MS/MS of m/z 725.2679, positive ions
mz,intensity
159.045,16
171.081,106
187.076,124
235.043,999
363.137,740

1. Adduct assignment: [2M+H]+
2. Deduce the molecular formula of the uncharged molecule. C18H22N2O4S
3. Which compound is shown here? 4-ethoxy-N-(1-methyl-2-oxopiperidin-4-yl)naphthalene-1-sulfonamide
4. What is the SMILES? c1cc(OCC)c2ccccc2c1S(=O)(=O)NC1CCN(C)C(=O)C1
5. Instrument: Bruker timsTOF Pro 2
6. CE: 40 eV
7. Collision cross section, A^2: 262.5
